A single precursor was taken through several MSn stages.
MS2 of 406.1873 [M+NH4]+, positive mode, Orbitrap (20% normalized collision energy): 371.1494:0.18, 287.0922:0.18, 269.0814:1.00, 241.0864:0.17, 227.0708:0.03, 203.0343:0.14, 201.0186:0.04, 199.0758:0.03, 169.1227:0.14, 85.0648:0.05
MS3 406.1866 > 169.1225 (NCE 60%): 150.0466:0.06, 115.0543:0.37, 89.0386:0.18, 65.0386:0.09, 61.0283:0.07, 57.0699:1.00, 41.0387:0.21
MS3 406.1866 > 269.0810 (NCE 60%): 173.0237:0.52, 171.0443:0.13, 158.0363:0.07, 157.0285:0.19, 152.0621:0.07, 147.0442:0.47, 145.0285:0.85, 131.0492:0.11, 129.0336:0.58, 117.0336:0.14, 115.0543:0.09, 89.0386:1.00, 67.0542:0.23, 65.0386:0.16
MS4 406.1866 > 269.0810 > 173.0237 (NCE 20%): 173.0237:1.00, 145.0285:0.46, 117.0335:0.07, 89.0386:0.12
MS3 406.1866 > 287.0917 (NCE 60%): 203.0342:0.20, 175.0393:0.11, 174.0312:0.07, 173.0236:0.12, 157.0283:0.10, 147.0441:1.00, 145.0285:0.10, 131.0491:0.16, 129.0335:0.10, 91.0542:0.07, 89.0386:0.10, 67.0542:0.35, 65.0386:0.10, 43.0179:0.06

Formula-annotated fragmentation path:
C21H28NO7+ -(C11H11NO5)-> C10H17O2+
C21H28NO7+ -(C5H15NO3)-> C16H13O4+ -(C6H8O)-> C10H5O3+
C21H28NO7+ -(C5H13NO2)-> C16H15O5+
Formula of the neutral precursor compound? C21H24O7. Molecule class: Phenylpropanoids and polyketides > Coumarins and derivatives > Furanocoumarins. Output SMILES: CC(C)CC(=O)OC(COc1c2occc2cc2ccc(=O)oc12)C(C)(C)O. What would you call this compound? Heraclenol 2'-O-isovalerate.
